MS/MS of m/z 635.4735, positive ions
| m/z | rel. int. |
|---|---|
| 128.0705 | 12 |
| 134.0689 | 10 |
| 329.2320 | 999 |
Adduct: [2M+Na]+
Neutral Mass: 306.2420
Formula: C17H30N4O
Fragments: 329.2320 C17H30N4NaO+
Groups: tertiary amine
Smiles: Cc1nnc(CN(CC2CCCO2)C2CCC(C)CC2)n1C
Instrument: Bruker timsTOF Pro 2
Collision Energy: 60 eV
Ccs: 250.2
